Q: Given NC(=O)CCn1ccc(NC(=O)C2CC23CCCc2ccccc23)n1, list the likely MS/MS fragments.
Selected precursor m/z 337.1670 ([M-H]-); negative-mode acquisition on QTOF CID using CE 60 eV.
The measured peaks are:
BIG PEAKS (above 30% of base peak): m/z 82.0411 [C3H4N3-],108.0203 [C4H2N3O-]
MID-SIZE PEAKS (5-30%): m/z 155.0864 [C12H11-],157.1015 [C12H13-],183.0817 [C13H11O-]
SMALL PEAKS (below 5%): m/z 81.0343 [C5H5O-],153.0688,181.0650 [C13H9O-]
Collision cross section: 189.9
